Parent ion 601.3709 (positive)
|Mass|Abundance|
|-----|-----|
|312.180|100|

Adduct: [2M+Na]+
So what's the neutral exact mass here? 289.1903
So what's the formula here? C15H23N5O
What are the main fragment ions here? 312.180 C15H23N5NaO+
Which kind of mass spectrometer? Bruker timsTOF Pro 2
Which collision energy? 60 eV
CCS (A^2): 264.8
